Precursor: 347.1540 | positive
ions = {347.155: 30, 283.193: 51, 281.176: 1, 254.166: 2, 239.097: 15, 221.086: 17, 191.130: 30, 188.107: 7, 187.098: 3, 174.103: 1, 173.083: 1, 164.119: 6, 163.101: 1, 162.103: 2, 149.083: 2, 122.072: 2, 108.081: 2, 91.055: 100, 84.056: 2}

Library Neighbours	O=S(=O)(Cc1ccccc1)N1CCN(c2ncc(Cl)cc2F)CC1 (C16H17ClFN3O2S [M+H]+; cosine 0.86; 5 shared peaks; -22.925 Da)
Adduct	[M+H]+
Formula	C17H22N4O2S
Smiles	n1[nH]c(C2CN(S(=O)(=O)Cc3ccccc3)CC2C2CC2)nc1C
Name	5-[(3S,4S)-4-cyclopropyl-1-phenylmethanesulfonylpyrrolidin-3-yl]-3-methyl-1H-1,2,4-triazole
Instrument	Bruker timsTOF Pro 2
Collision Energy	stepped 20/40/60 eV
Ccs	180.8
